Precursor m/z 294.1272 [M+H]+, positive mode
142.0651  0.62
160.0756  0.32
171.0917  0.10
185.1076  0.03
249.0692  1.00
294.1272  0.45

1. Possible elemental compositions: C14H19N3O2S (+0.4 ppm), C11H17F2N3O4 (+4.1 ppm), C9H19F4N3OS (+4.9 ppm); 12 CHNOPSFCl formulas within 5 ppm
2. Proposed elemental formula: C14H19N3O2S
3. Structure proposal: CN(C)S(=O)(=O)CCNCc1cccc2cccnc12
4. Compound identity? N,N-dimethyl-2-{[(quinolin-8-yl)methyl]amino}ethane-1-sulfonamide
5. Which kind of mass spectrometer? Orbitrap ID-X
6. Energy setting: NCE 20
